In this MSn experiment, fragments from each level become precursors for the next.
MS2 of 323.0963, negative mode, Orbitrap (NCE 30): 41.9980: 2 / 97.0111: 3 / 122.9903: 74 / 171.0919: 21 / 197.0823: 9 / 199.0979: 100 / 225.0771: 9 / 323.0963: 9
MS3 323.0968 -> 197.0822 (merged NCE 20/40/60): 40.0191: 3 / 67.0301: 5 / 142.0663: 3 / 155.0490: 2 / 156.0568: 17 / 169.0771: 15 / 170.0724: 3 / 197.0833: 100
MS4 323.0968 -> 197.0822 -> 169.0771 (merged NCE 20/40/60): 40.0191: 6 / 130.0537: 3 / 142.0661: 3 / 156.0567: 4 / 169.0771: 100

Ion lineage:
C17H15N4OS- -(C6H6OS)-> C11H9N4- -(N2)-> C11H9N2-
Q: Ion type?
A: [M-H]-
Q: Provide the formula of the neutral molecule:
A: C17H16N4OS
Q: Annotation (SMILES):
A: CC(=NNC(=O)Cc1cccs1)c1ccc(-n2ccnc2)cc1
